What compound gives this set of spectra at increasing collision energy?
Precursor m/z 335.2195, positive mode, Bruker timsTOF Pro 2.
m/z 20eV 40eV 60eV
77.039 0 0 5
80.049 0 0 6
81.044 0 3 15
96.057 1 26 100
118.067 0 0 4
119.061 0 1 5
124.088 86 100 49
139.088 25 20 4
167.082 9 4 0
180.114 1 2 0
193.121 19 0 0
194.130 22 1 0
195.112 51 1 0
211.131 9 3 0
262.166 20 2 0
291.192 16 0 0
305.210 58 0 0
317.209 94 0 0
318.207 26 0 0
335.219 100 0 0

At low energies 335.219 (C16H27N6O2+) dominates the spectrum; 96.057 (C4H6N3+) does so at high energies.
{"adduct": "[M+H]+", "fragments": "317.209 C16H25N6O+; 305.210 C15H25N6O+; 291.192 C14H23N6O+; 195.112 C10H15N2O2+; 194.130 C10H16N3O+; 139.088 C7H11N2O+; 124.088 C6H10N3+; 96.057 C4H6N3+", "formula": "C16H26N6O2", "smiles": "CCn1nc(C)c(CNC2CCOC2c2cnn(CCOC)c2)n1"}
